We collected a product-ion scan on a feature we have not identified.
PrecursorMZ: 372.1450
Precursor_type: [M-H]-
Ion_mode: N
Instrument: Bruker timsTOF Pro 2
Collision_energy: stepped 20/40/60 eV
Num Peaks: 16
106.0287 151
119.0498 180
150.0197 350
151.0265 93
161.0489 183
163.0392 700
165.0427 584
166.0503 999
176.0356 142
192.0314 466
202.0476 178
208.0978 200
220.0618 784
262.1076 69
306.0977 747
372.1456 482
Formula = C20H23NO6
Smiles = COC(=O)c1ccc(OC(C)C)c(NC(=O)C2C3C=CC(C3)C2C(=O)O)c1
